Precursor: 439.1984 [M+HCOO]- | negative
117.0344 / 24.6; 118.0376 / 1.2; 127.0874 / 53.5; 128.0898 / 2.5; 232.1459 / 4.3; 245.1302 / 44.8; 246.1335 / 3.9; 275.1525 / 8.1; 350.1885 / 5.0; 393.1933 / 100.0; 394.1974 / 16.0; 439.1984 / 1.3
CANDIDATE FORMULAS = C22H26N4O3 (-0.7 ppm), C15H32ClN6O2P (-2.8 ppm), C20H33F3S2 (+6.6 ppm), C20H23FN8 (-7.0 ppm), C17H31F5O2S (+9.4 ppm); 73 CHNOPSFCl formulas within 10 ppm
FORMULA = C22H26N4O3
FRAGMENTS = 393.1933 C22H25N4O3-, 350.1885 C21H24N3O2-, 275.1525 C14H19N4O2-, 245.1302 C14H17N2O2-, 232.1459 C13H18N3O-, 127.0874 C6H11N2O-, 117.0344 C8H5O-
NEUTRAL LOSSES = CH2O2 (formic acid from the adduct) to 393.1933
NAME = N-{[4-(carbamoylamino)phenyl]methyl}-1-(2-phenylacetyl)piperidine-3-carboxamide
SMILES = NC(=O)Nc1ccc(CNC(=O)C2CCCN(C(=O)Cc3ccccc3)C2)cc1
INSTRUMENT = Bruker timsTOF Pro 2
COLLISION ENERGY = 20/40/60 eV combined
CCS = 205.7
